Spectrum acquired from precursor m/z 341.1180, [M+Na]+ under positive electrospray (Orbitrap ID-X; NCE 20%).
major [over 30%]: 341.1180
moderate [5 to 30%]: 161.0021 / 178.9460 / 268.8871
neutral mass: 318.1292
candidate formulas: C18H22O3S (-0.6 ppm), C16H16F2N4O (-1.4 ppm), C13H23ClN4OS (+2.1 ppm), C19H15FN4 (+2.2 ppm), C11H16F6N4 (+2.7 ppm); 26 CHNOPSFCl formulas within 5 ppm
formula: C16H16F2N4O
rdbe: 10
